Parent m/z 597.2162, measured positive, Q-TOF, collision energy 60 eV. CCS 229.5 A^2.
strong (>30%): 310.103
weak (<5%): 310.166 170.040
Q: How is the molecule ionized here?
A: [2M+Na]+
Q: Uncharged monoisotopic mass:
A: 287.1133
Q: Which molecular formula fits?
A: C14H16F3NO2
Q: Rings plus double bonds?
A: 6
Q: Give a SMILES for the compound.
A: O=C(NC1CCCCC1O)c1ccccc1C(F)(F)F
